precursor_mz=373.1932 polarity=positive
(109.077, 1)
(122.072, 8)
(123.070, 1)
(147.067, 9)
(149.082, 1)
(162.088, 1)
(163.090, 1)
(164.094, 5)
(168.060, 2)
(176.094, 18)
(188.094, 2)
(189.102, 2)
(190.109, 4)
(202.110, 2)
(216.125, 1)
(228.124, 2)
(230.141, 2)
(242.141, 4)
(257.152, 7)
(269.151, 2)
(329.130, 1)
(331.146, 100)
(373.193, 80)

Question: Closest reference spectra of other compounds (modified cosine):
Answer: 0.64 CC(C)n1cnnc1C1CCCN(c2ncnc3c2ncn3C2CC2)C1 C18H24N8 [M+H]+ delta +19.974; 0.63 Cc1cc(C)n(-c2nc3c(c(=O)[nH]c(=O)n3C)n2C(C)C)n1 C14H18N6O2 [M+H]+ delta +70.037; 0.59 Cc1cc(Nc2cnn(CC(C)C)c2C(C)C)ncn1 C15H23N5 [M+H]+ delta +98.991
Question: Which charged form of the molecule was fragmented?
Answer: [M+H]+
Question: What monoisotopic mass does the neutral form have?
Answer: 372.1845
Question: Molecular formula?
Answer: C17H24N8S
Question: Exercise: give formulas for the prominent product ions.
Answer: 331.146 C14H19N8S+; 147.067 C7H7N4+; 122.072 C6H8N3+
Question: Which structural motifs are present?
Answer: secondary amine; piperidine; pyrazole; pyrimidine
Question: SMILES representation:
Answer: Cc1nc(Sc2nnc(C3CCNCC3)n2C(C)C)c2cnn(C)c2n1
Question: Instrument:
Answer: Bruker timsTOF Pro 2
Question: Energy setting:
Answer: stepped 20/40/60 eV
